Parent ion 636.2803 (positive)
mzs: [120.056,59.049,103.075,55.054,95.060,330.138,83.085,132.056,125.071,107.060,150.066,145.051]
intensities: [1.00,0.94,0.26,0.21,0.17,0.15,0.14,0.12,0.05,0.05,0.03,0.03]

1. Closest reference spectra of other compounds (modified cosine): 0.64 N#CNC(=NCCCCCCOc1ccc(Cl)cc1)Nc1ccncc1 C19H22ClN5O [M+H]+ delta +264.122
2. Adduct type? [M]+
3. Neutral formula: C30H43ClN5O8+
4. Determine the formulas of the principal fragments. 120.056 C6H6N3+; 103.075 C5H11O2+; 95.060 C5H7N2+; 59.049 C3H7O+; 55.054 C4H7+
5. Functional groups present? methoxy; nitrile; guanidine; benzene ring; pyridine; aryl chloride
6. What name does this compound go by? Teglarinad
7. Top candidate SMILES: C(COCCOCCOCCOC)OC(=O)OC[n+]1ccc(NC(=NCCCCCCOc2ccc(Cl)cc2)NC#N)cc1
8. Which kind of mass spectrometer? Orbitrap ID-X
9. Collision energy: NCE 45
